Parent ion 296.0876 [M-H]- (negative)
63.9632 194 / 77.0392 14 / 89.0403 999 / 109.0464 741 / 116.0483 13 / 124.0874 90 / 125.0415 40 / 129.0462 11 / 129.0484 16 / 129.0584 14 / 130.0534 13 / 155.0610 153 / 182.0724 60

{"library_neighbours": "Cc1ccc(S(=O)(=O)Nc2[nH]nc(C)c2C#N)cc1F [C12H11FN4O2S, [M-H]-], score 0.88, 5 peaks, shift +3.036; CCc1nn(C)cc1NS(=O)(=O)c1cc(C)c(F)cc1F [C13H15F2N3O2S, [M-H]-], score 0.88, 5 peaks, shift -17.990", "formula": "C13H16FN3O2S", "precursor_ion": "C13H15FN3O2S-", "fragments": "124.0874 C6H10N3-; 109.0464 C7H6F-; 63.9632 O2S-", "smiles": "Cc1ccc(F)c(S(=O)(=O)Nc2c(C)c(C)nn2C)c1", "instrument": "Bruker timsTOF Pro 2", "collision_energy": "60 eV", "ccs": "163.9"}
